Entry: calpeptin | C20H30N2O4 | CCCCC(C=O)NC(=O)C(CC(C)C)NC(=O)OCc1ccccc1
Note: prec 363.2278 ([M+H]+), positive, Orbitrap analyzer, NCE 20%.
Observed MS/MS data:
91.0539:100 176.1435:23 206.1544:8 86.0961:8 319.2394:6 116.1068:2
